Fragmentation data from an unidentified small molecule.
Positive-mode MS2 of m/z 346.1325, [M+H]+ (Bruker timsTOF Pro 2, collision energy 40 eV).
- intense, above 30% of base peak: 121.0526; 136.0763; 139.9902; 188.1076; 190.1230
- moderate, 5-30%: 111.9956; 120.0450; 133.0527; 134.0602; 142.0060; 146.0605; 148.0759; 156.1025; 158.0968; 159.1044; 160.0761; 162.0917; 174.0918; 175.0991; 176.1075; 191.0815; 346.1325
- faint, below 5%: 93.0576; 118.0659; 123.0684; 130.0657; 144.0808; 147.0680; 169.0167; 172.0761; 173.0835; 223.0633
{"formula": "C18H20ClN3O2", "smiles": "C(=O)(NCC1CCN(c2ccccc2OC)C1)c1ccncc1Cl"}
